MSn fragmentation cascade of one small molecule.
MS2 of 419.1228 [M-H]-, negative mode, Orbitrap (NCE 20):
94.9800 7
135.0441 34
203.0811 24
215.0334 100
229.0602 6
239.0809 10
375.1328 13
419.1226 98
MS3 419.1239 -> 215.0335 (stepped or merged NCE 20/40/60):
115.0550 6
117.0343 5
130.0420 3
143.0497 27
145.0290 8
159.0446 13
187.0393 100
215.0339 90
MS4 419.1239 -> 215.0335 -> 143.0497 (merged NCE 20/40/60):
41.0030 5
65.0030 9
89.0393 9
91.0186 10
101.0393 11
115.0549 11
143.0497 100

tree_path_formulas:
C23H19N2O6- -(C11H12N2O2)-> C12H7O4- -(C2O3)-> C10H7O-
{"formula": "C23H20N2O6", "class": "Carboxylic acids and derivatives", "smiles": "Cc1c(CC(=O)NC(Cc2c[nH]c3ccccc23)C(=O)O)c(=O)oc2cc(O)ccc12", "name": "EiM07-20340"}
